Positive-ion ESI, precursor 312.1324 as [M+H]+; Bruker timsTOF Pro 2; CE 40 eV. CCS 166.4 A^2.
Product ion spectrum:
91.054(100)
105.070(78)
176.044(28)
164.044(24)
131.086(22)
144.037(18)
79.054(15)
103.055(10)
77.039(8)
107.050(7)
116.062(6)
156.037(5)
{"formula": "C15H16F3N3O", "smiles": "CC(c1ccccc1)C(CO)Nc1nccc(C(F)(F)F)n1", "name": "3-phenyl-2-{[4-(trifluoromethyl)pyrimidin-2-yl]amino}butan-1-ol"}
